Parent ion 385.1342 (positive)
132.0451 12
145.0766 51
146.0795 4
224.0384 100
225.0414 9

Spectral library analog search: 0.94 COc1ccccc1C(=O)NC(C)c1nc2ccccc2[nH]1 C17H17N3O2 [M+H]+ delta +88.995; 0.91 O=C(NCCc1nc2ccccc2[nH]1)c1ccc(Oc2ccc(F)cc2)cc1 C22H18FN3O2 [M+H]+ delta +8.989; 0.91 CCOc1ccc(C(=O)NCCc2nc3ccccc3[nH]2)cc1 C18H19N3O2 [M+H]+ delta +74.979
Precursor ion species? [M+H]+
What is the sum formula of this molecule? C19H20N4O3S
List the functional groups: amide, aniline nitrogen, sulfonamide, benzene ring, imidazole
Give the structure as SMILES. O=C(NCCc1nc2ccccc2[nH]1)c1ccc(N2CCCS2(=O)=O)cc1
Which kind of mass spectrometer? Bruker timsTOF Pro 2
Which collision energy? 40 eV
